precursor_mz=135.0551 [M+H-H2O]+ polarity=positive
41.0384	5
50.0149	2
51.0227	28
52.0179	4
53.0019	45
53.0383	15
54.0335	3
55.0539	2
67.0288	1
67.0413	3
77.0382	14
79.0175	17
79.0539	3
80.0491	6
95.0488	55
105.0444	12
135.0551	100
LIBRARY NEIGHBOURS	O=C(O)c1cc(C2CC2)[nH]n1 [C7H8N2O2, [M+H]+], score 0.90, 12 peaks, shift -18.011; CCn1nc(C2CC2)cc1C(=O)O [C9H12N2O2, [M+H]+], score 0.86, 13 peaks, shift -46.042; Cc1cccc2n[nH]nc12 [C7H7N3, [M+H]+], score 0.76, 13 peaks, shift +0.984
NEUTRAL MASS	152.0586
FORMULA	C7H8N2O2
SMILES	O=C(O)c1cc2n(n1)CCC2
INSTRUMENT	Orbitrap ID-X
COLLISION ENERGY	stepped or merged NCE 20/45/60
